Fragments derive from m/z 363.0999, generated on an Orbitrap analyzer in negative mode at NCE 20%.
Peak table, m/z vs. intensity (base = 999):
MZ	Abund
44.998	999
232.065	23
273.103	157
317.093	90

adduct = [M+HCOO]-
candidate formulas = C16H15FN2O4 (+0.4 ppm), C9H21ClFN4O3P (-2.2 ppm), C13H22ClF3OS (-4.7 ppm); 35 CHNOPSFCl formulas within 5 ppm
formula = C16H15FN2O4
class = Quinoline carboxylic acids
name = Pazufloxacin
smiles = CC1COc2c(C3(N)CC3)c(F)cc3c(=O)c(C(=O)O)cn1c23
